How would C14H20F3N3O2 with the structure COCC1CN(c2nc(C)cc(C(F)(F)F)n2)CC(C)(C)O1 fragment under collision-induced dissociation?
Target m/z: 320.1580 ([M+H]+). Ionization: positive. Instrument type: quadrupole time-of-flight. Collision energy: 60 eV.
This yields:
93.046	12%
108.057	10%
116.032	30%
128.032	15%
131.043	12%
141.027	29%
143.042	57%
158.054	24%
158.072	14%
161.033	89% <C6H4F3N2+>
170.053	40%
178.060	13% <C6H7F3N3+>
190.060	100% <C7H7F3N3+>
202.060	24%
204.075	15% <C8H9F3N3+>
214.060	14% <C9H7F3N3+>
216.075	18% <C9H9F3N3+>
228.075	25% <C10H9F3N3+>
244.106	12% <C11H13F3N3+>
254.090	11% <C12H11F3N3+>
CCS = 166.9
